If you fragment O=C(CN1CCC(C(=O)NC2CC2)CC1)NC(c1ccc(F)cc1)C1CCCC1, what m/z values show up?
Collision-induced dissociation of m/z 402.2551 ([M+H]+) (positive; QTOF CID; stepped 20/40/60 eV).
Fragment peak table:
83.030 23
96.081 61 C6H10N+
109.045 673 C7H6F+
124.076 42
135.061 29 C9H8F+
138.092 30
152.108 23
169.098 92 C8H13N2O2+
177.108 98 C12H14F+
181.134 356
226.156 83 C11H20N3O2+
345.199 156 C20H26FN2O2+
402.256 999 C23H33FN3O2+
CCS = 207.8
